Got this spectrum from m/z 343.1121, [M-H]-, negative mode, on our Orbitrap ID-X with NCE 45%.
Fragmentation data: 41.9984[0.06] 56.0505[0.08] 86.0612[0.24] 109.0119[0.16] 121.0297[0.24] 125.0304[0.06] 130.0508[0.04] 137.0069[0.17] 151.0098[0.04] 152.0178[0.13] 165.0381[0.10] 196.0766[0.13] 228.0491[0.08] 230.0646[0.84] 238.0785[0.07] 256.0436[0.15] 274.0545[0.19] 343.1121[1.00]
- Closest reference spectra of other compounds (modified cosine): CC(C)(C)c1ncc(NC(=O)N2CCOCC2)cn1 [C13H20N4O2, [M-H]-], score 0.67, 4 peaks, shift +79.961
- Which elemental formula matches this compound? C18H20N2O3S
- Informative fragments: 41.9984 = cyanate
- What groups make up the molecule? amide, benzene ring, morpholine, thiophene
- Assigned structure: s1c(C)c(C)c(C(=O)N2CCOCC2)c1NC(=O)c1ccccc1
- Compound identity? N-[4,5-dimethyl-3-(4-morpholinylcarbonyl)-2-thienyl]benzamide
